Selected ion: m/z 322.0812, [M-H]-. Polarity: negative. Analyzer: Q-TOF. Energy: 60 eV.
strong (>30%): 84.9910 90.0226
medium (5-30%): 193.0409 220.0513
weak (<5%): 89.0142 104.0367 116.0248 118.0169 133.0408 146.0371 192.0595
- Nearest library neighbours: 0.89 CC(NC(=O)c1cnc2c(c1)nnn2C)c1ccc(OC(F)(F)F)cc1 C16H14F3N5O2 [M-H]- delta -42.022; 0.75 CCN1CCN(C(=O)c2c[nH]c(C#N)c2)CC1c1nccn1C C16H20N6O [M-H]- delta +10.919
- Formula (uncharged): C15H12F3N3O2
- Which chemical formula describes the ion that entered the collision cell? C15H11F3N3O2-
- Fragment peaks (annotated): 220.0513 C13H6N3O-; 118.0169 C6H2N2O-; 90.0226 C5H2N2-; 89.0142 C5HN2-; 84.9910 CF3O-
- Suggested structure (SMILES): c1(C(=O)N(C)Cc2cccc(OC(F)(F)F)c2)cc(C#N)c[nH]1
